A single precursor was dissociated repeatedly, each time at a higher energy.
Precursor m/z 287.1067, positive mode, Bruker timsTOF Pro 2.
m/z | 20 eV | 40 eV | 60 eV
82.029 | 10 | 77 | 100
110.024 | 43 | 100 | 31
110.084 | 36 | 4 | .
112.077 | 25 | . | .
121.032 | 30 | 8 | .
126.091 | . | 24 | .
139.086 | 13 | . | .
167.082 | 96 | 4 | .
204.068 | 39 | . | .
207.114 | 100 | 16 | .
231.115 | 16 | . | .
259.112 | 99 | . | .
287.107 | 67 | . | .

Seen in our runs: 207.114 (C11H15N2O2+) tops the low-energy scan, 82.029 (C4H4NO+) tops the high-energy scan.
How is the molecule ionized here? [M+H]+. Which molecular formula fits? C12H18N2O4S. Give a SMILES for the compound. Cc1cc(C(=O)N(C(C)CS(C)(=O)=O)C2CC2)on1. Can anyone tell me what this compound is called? N-cyclopropyl-N-(1-methanesulfonylpropan-2-yl)-3-methyl-1,2-oxazole-5-carboxamide.
